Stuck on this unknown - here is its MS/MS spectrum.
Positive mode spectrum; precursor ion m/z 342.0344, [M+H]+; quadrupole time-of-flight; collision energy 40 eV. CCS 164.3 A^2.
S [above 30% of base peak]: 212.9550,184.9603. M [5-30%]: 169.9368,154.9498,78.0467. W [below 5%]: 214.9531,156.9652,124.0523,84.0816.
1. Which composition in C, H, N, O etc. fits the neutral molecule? C14H16BrNO4
2. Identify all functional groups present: carboxylic acid; amide; methoxy; benzene ring; aryl bromide
3. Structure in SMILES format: C1CCC(NC(=O)c2cc(OC)ccc2Br)(C(=O)O)C1
